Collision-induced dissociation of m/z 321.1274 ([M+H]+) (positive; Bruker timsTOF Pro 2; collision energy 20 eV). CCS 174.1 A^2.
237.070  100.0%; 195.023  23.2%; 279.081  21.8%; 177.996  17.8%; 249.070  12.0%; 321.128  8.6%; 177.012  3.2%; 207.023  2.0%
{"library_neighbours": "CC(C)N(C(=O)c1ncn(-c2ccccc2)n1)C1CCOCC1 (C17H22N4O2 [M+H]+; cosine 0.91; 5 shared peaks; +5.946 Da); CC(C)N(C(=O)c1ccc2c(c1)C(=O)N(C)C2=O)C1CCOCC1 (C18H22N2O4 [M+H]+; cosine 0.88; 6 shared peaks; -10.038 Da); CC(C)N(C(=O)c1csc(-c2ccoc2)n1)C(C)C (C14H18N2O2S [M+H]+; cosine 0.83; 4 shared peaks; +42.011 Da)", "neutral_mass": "320.1195", "formula": "C16H20N2O3S", "smiles": "CC(C)N(C(=O)c1csc(-c2ccoc2)n1)C1CCOCC1"}
